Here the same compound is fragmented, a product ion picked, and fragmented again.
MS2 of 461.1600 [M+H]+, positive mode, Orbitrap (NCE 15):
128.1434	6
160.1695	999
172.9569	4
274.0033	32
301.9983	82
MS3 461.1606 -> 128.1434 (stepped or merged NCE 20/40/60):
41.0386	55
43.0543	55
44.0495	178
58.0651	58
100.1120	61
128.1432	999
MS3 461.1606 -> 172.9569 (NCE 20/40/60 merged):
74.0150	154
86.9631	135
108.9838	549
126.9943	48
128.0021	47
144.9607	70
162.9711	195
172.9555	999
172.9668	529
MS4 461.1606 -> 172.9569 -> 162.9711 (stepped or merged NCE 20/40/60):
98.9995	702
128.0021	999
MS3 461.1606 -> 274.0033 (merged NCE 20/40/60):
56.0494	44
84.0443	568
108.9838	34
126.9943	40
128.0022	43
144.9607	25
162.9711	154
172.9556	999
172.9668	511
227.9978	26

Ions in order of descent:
C21H31Cl2N2O5+ -(C13H13Cl2NO5)-> C8H18N+
C21H31Cl2N2O5+ -(C10H21NO2)-> C11H10Cl2NO3+
1. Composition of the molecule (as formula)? C21H30Cl2N2O5
2. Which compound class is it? Organic acids and derivatives > Carboxylic acids and derivatives > Amino acids, peptides, and analogues
3. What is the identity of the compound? Loxiglumide
4. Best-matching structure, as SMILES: CCCCCN(CCCOC)C(=O)C(CCC(=O)O)NC(=O)c1ccc(Cl)c(Cl)c1
